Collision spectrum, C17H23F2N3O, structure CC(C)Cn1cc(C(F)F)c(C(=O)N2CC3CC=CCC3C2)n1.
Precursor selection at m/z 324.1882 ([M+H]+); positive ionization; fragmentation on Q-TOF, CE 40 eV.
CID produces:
masses <- c(91.054, 127.031, 165.103, 170.073, 183.093, 192.113, 226.135, 304.182)
heights <- c(0.05, 0.83, 0.06, 0.09, 1.00, 0.06, 0.12, 0.21)
